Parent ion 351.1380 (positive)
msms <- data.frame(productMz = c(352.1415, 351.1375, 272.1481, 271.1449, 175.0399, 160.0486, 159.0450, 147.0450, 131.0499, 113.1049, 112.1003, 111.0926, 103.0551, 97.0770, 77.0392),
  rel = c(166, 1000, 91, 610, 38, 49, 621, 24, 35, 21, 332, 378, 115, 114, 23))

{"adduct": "[M+H]+", "formula": "C17H22N2O4S", "groups": "amide; sulfone; secondary amine; benzene ring; piperazine; furan", "smiles": "CC1CN(C(=O)c2oc3ccccc3c2CS(C)(=O)=O)CC(C)N1", "instrument": "Bruker timsTOF Pro 2", "collision_energy": "20/40/60 eV combined", "ccs": "176.0"}
